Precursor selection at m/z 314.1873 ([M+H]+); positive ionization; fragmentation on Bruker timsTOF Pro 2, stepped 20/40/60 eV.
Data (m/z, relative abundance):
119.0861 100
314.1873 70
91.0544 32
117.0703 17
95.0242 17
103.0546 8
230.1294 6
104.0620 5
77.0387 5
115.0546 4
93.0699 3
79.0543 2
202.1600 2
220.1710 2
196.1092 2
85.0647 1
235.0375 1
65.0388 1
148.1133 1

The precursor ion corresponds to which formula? C18H24N3O2+. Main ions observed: 230.1294 C13H16N3O+, 119.0861 C9H11+, 117.0703 C9H9+, 104.0620 C8H8+, 103.0546 C8H7+, 95.0242 C4H3N2O+, 91.0544 C7H7+, 77.0387 C6H5+. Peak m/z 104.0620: C8H8+. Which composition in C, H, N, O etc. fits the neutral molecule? C18H23N3O2. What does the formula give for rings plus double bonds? 9. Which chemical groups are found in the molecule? amide; benzene ring; pyrazole. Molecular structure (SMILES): Cc1ccc(CCN(CC2CCCO2)C(=O)c2cc[nH]n2)cc1.
